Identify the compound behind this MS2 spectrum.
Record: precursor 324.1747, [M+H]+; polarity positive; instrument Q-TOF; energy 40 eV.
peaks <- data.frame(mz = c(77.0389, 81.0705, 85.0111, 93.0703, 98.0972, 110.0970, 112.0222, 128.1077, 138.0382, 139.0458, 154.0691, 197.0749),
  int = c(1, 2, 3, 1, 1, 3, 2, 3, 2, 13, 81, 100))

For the [M+H]+ case the neutral comes to 324.1747 - 1.0073 = 323.1674 Da.
Neutral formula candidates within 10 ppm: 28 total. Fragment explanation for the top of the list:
C13H26FN3O3S -1.4 ppm, 52%
C16H25N3O2S +2.1 ppm, 100%
C14H30NO3PS -3.0 ppm, 52%
C14H27FNO4P +3.9 ppm, 52%
C9H22FN9OS +6.9 ppm, 100%
Result: C16H25N3O2S (+2.1 ppm, RDBE 6). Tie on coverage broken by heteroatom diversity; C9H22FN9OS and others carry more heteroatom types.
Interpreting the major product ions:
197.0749 C9H13N2OS+, loss of C7H13NO
154.0691 C8H12NS+, loss of C8H14N2O2
139.0458 C7H9NS+, loss of C9H17N2O2
128.1077 C7H14NO+, loss of C9H12N2OS
110.0970 C7H12N+, loss of C9H14N2O2S
Each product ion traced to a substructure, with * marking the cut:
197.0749 *C(=O)NCCc1csc(C(C)C)n1
154.0691 *CCc1csc(C(C)C)n1
139.0458 *Cc1csc(C(C)C)n1
128.1077 *N1CCC2(CCO2)CC1
Assigned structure CC(C)c1nc(CCNC(=O)N2CCC3(CCO3)CC2)cs1; molecular formula C16H25N3O2S.
